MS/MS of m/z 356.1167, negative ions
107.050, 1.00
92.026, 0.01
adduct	[M+HCOO]-
candidate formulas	C15H21NO4S (-2.0 ppm), C11H17N7O2S (+6.6 ppm), C9H19FN5O4P (+8.4 ppm); 34 CHNOPSFCl formulas within 10 ppm
formula	C15H21NO4S
fragments	107.050 C7H7O-
groups	amide; sulfone; benzene ring
smiles	Cc1cccc(OCCNC(=O)CC2CCS(=O)(=O)C2)c1
instrument	Bruker timsTOF Pro 2
collision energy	40 eV
ccs	185.0
